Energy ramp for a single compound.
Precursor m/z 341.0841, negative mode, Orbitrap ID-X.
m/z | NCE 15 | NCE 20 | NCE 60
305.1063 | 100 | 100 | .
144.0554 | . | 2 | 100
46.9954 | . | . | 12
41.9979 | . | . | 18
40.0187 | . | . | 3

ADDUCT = [M+Cl]-
FRAGMENTS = 305.1063 C14H17N4O2S-; 46.9954 CH3S-; 41.9979 CNO-
FORMULA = C14H18N4O2S
SMILES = CSCCC(CO)NC(=O)c1cc(-c2ccccn2)n[nH]1
